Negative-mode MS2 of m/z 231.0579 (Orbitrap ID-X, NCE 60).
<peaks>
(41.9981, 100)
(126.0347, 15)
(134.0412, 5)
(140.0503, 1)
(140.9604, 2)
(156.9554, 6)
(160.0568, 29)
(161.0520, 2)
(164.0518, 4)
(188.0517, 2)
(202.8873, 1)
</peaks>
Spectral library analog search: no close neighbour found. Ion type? [M-H]-. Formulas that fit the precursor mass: C14H13ClO (-1.4 ppm), C12H9FN2O2 (+1.6 ppm), C6H15Cl2FN4 (-2.6 ppm), C9H10F2N2O3 (-3.3 ppm); 7 CHNOPSFCl formulas within 5 ppm. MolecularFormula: C12H9FN2O2. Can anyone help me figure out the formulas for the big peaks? 160.0568 C10H7FN-; 126.0347 C9H4N-; 41.9981 CNO-. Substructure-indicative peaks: 41.9981 = cyanate. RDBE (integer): 9. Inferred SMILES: O=C1CC(c2c[nH]c3ccc(F)cc23)C(=O)N1.
